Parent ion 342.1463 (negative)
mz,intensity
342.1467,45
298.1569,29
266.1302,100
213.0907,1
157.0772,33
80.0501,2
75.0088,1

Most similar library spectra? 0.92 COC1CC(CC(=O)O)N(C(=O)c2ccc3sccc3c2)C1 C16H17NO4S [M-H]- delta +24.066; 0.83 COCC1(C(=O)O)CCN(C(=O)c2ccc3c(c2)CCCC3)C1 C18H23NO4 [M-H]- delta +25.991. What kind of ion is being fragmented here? [M-H]-. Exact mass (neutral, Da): 343.1532. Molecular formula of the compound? C18H21N3O4. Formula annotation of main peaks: 298.1569 C17H20N3O2-; 266.1302 C16H16N3O-; 157.0772 C10H9N2-. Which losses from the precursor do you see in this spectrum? CO2 (carbon dioxide) to 298.1569. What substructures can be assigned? carboxylic acid; amide; methoxy; benzene ring; pyrrolidine. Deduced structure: COCC1(C(=O)O)CCN(C(=O)c2ccc3nc(C)c(C)nc3c2)C1. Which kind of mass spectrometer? Bruker timsTOF Pro 2. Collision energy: stepped 20/40/60 eV. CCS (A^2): 192.4.
